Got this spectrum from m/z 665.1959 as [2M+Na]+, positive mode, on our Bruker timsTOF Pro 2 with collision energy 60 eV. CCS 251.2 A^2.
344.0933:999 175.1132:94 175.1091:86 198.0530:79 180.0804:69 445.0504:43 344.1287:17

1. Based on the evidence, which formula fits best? C16H19NO4S
2. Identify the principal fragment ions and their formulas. 344.0933 C16H19NNaO4S+
3. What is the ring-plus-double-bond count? 8
4. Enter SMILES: COC1CC(CO)N(S(=O)(=O)c2ccc3ccccc3c2)C1
